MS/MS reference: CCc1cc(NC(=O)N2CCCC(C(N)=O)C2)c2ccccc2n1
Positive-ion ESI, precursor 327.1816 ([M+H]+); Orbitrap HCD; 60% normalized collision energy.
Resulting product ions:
58.0650;3[C3H8N+] 82.0285;4[C4H4NO+] 84.0806;7[C5H10N+] 112.0755;3[C6H10NO+] 184.0630;31[C11H8N2O+] 185.1073;2 199.0865;100[C12H11N2O+]
